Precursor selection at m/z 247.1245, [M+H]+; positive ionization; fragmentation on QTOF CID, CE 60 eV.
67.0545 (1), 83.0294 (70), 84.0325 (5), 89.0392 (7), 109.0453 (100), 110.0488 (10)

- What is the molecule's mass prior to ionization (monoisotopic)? 246.1168
- Formulas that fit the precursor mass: C14H15FN2O (+1.6 ppm), C11H16F2N2O2 (-3.1 ppm), C17H14N2 (+6.2 ppm), C9H15F5N2 (+6.8 ppm), C7H12F2N8 (+7.8 ppm); 12 CHNOPSFCl formulas within 10 ppm
- Which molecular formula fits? C14H15FN2O
- Resolved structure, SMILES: N#CC1(C(=O)NCc2ccccc2F)CCCC1
